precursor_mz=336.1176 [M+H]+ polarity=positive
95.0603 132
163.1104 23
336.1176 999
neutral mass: 335.1104
formula: C16H18FN3O2S
smiles: c1c(S(=O)(=O)N2CCN(c3ccccn3)CC2)ccc(F)c1C
instrument: Orbitrap ID-X
collision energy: NCE 20%
